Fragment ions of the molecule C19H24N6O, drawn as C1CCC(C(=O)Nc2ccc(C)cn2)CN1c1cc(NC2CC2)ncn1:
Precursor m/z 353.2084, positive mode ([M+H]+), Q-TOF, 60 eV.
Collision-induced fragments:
245.140 / 16; 217.145 / 77; 190.134 / 15; 189.114 / 93;
177.114 / 21; 163.098 / 51; 161.083 / 37; 152.083 / 20;
138.103 / 20; 134.073 / 26; 121.077 / 48; 111.093 / 16;
109.076 / 38; 108.045 / 37; 107.061 / 100; 94.066 / 29;
92.050 / 74; 80.050 / 19; 67.054 / 18
